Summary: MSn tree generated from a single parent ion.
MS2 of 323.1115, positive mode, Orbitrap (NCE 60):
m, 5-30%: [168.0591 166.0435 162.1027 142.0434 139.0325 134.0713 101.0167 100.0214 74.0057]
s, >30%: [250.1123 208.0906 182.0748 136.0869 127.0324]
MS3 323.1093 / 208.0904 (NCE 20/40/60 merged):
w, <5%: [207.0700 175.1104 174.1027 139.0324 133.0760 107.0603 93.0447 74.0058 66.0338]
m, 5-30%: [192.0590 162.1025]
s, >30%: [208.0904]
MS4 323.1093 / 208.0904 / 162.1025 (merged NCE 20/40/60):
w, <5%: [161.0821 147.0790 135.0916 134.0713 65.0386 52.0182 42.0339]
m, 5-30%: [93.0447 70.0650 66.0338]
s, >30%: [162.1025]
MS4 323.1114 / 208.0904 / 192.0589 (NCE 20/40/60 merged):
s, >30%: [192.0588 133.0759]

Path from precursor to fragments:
C13H19N6S2+, minus C3H5N3S gives C10H14N3S+, minus CH2S gives C9H12N3+
C13H19N6S2+, minus C3H5N3S gives C10H14N3S+, minus CH4 gives C9H10N3S+
Question: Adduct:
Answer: [M+H]+
Question: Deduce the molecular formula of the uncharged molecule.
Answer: C13H18N6S2
Question: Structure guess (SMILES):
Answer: c1(N2CCN(c3cc(C)nc(SC)n3)CC2)nc(C)ns1
